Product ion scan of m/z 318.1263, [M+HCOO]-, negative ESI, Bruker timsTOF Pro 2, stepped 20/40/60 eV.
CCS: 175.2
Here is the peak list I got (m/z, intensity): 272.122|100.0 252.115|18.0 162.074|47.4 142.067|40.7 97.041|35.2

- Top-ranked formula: C12H17F2N3O2
- Major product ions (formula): 272.122 C12H16F2N3O2-; 162.074 C7H10F2NO-; 142.067 C7H9FNO-
- Which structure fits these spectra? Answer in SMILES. Cc1noc(CCNC(=O)C2CCC(F)(F)CC2)n1
- Best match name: 4,4-difluoro-N-[2-(3-methyl-1,2,4-oxadiazol-5-yl)ethyl]cyclohexane-1-carboxamide
